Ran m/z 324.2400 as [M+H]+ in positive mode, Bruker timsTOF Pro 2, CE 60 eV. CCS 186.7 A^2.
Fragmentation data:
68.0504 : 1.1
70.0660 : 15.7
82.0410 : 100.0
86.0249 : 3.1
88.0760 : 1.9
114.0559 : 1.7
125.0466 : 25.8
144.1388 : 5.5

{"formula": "C16H29N5O2", "smiles": "CC(C)COC1CCN(C(=O)NCc2ncnn2C(C)(C)C)C1"}
